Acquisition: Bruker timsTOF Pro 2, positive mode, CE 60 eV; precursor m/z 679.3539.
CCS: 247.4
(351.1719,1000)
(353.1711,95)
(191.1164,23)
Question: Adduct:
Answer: [2M+Na]+
Question: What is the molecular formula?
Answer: C16H28N2O3S
Question: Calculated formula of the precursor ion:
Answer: C32H56N4NaO6S2+
Question: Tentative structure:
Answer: CC(C)N1CCCC(N2CCC3(CCC3)S(=O)(=O)CC2)C1=O
Question: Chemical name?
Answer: 8-[2-oxo-1-(propan-2-yl)piperidin-3-yl]-5lambda6-thia-8-azaspiro[3.6]decane-5,5-dione
